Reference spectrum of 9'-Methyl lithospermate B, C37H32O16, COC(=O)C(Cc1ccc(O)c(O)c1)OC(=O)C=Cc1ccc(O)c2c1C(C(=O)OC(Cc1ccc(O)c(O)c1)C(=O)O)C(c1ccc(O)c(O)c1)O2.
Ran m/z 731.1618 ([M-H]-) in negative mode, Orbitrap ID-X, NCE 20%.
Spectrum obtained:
strong (>30%): 201.0183 321.0394
medium (5-30%): 295.0602 339.0500 519.0924 533.1082
weak (<5%): 219.0290 731.1618
